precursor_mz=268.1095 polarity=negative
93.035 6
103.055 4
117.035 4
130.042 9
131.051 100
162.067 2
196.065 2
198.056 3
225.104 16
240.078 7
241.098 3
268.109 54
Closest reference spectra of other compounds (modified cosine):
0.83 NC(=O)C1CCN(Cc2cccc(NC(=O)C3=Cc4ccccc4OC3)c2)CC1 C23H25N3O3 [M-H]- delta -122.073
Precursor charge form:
[M-H]-
Neutral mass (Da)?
269.1164
Molecular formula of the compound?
C15H15N3O2
Total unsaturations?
10
Which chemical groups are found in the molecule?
amide, benzene ring, pyrazole
Structural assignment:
CCn1nccc1NC(=O)C1=Cc2ccccc2OC1
MS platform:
Bruker timsTOF Pro 2
Energy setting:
20/40/60 eV combined
Collision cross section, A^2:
164.2
